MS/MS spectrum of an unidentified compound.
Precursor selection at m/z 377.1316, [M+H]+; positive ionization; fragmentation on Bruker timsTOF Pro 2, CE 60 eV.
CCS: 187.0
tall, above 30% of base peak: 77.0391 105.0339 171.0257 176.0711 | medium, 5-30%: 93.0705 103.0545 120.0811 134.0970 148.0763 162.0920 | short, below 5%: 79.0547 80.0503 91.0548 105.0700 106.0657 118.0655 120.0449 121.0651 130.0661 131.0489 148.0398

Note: [M+H]+ assumed; M = 377.1316 - 1.0073 = 376.1243 Da.
Considering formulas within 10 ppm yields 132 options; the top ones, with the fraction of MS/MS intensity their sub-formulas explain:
C14H16N8O5 -0.1 ppm, 100%
C22H20N2O2S -0.6 ppm, 100%
C16H19F3N2O5 -0.8 ppm, 100%
C19H18F2N2O4 +2.3 ppm, 100%
C15H20N8S2 -2.4 ppm, 100%
Coverage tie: C19H18F2N2O4 and C14H16N8O5. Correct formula C19H18F2N2O4, mass error +2.3 ppm, RDBE 11.
Top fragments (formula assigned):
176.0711 C10H10NO2+, loss of C9H9F2NO2
171.0257 C8H5F2O2+, loss of C11H14N2O2
120.0811 C8H10N+, loss of C11H9F2NO4
105.0339 C7H5O+, loss of C12H14F2N2O3
77.0391 C6H5+, loss of C13H14F2N2O4; phenyl
Interpreted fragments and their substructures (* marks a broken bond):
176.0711 *C(=O)c1cc2c([nH]c1=O)CCCC2
171.0257 *Cc1ccc2c(c1)OC(F)(F)O2
Structure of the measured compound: N-[(2,2-difluoro-1,3-dioxaindan-5-yl)methyl]-N-methyl-2-oxo-1,2,5,6,7,8-hexahydroquinoline-3-carboxamide, C19H18F2N2O4, CN(Cc1ccc2c(c1)OC(F)(F)O2)C(=O)c1cc2c([nH]c1=O)CCCC2.
